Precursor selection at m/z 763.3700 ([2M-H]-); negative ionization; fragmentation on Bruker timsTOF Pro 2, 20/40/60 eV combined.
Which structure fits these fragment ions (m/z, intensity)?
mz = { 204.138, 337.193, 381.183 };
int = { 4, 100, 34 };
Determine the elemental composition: C22H26N2O4. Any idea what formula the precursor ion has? C44H51N4O8-. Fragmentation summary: 381.183 C22H25N2O4-, 337.193 C21H25N2O2-, 204.138 C13H18NO-. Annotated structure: CC1CN(Cc2ccc(C(=O)NC(C(=O)O)c3ccccc3)cc2)CC(C)O1.
